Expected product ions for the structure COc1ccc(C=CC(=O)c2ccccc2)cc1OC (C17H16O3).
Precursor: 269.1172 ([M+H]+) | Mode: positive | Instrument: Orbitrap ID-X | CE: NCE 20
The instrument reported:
{"mz_array": [91.054,105.033,131.049,191.070,251.106,269.117], "intensity_array": [4,25,13,13,2,100], "ion": ["C7H7+","C7H5O+","C9H7O+","C11H11O3+","C17H15O2+","C17H17O3+"]}
